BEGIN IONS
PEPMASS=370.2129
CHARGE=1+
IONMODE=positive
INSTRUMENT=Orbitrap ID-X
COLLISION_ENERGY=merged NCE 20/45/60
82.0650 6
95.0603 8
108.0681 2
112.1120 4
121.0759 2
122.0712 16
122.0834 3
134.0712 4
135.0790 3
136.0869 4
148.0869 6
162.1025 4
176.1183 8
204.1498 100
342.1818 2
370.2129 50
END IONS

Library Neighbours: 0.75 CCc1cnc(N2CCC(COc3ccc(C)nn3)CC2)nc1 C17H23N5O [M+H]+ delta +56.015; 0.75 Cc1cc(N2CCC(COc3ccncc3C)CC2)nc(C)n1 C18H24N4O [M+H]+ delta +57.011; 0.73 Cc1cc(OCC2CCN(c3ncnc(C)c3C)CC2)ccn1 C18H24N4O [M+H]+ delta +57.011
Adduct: [M+H]+
Neutral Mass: 369.2052
Formula: C21H27N3O3
Smiles: CCOC(=O)c1ccc(OCCC2CCN(c3ccc(C)nn3)CC2)cc1
Name: Pirodavir
